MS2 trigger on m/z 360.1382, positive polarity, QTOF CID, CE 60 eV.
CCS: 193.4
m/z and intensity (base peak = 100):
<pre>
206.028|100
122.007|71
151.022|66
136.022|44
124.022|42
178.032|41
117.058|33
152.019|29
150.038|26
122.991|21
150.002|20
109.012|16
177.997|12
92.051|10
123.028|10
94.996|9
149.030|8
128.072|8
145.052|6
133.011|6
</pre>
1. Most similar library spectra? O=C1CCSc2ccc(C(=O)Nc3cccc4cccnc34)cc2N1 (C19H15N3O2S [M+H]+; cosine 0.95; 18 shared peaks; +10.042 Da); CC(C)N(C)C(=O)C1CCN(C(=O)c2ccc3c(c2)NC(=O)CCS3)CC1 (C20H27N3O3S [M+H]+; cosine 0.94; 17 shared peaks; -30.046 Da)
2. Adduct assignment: [M+H]+
3. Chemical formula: C18H21N3O3S
4. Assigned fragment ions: 206.028 C10H8NO2S+, 151.022 C8H7OS+, 136.022 C7H6NS+, 124.022 C6H6NS+, 122.007 C6H4NS+
5. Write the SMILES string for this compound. O=C1CCSc2ccc(C(=O)N3CC(NC(=O)C4CCC4)C3)cc2N1
